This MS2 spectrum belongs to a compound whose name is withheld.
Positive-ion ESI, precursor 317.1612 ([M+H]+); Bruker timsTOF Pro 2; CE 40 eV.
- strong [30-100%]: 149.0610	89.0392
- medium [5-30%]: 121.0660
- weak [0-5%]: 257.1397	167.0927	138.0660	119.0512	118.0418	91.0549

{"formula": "C16H20N4O3", "smiles": "COCc1ccc(C(=O)N2CCCC(c3nc(=O)[nH][nH]3)C2)cc1"}
